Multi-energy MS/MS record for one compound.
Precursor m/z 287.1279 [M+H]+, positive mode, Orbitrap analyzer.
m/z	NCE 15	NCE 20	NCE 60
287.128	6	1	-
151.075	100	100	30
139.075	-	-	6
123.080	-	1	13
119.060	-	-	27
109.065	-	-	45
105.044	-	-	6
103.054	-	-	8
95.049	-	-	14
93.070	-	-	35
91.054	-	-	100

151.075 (C9H11O2+) dominates at low energy and 91.054 (C7H7+) at high energy.
Fragment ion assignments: 151.075 C9H11O2+, 123.080 C8H11O+, 109.065 C7H9O+, 95.049 C6H7O+, 93.070 C7H9+, 91.054 C7H7+. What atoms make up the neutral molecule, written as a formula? C17H18O4. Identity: Cochinchinenin A. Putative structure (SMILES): COc1cccc(OC)c1CCC(=O)c1ccc(O)cc1.
